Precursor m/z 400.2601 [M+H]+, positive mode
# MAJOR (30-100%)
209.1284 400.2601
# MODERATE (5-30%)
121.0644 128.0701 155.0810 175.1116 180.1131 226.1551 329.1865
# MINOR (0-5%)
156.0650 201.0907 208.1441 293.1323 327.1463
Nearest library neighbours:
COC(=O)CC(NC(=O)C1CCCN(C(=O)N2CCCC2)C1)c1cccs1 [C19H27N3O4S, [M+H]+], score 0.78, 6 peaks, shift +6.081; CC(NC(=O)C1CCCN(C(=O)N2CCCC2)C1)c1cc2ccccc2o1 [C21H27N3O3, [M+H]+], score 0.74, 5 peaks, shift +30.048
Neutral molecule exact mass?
399.2522
MolecularFormula:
C23H33N3O3
Propose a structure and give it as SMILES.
COc1cccc(CC(NC(=O)C2CCCN(C(=O)N3CCCC3)C2)C2CC2)c1
Instrument:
Orbitrap ID-X
Energy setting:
20% (normalized)
